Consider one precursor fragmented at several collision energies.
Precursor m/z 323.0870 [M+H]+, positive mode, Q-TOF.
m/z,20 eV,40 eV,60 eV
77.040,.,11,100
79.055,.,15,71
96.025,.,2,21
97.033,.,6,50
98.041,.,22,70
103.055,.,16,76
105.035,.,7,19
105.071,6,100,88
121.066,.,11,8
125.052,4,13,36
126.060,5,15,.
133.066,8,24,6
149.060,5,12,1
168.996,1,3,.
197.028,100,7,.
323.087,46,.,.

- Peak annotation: 197.028 C9H9O3S+; 125.052 C6H6FN2+; 98.041 C5H5FN+; 96.025 C5H3FN+
- Composition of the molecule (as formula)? C15H15FN2O3S
- Structure, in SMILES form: CC1Cc2cccc(S(=O)(=O)N(C)c3ccc(F)cn3)c2O1
